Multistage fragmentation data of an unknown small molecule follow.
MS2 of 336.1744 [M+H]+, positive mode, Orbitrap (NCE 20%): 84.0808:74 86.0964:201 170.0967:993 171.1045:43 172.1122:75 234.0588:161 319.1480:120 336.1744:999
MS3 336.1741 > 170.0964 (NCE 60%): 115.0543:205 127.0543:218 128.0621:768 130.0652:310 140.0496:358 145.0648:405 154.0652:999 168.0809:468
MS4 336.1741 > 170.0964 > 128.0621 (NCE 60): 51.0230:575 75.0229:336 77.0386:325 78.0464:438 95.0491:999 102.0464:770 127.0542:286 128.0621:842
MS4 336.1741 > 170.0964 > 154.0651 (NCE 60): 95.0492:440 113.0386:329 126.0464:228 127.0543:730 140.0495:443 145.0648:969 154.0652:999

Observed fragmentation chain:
C17H26N3O2S+ -(C5H14N2O2S)-> C12H12N+ -(C2H4N)-> C10H8+
C17H26N3O2S+ -(C5H14N2O2S)-> C12H12N+ -(CH4)-> C11H8N+
- Proposed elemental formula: C17H25N3O2S
- Chemical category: Naphthalene sulfonic acids and derivatives
- Identify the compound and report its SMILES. CN(C)c1cccc2c(S(=O)(=O)NCCCCCN)cccc12
- Name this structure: Dansylcadaverine
